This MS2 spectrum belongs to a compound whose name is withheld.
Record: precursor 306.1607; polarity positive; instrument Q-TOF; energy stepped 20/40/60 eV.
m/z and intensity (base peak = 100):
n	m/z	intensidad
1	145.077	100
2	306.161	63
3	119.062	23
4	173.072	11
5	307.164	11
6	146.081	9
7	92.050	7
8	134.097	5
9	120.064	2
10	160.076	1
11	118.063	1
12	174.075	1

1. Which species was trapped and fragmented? [M+H]+
2. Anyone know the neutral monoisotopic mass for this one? 305.1528
3. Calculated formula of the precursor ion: C19H20N3O+
4. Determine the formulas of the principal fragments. 173.072 C10H9N2O+; 145.077 C9H9N2+; 119.062 C7H7N2+
5. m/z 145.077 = C9H9N2+
6. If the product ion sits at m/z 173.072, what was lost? C9H11N
7. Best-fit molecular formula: C19H19N3O
8. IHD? 12
9. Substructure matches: amide, benzene ring, pyridine, imidazole
10. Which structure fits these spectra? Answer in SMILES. Cc1ccc2c(c1)N(C(=O)Cc1cn3cccc(C)c3n1)CC2
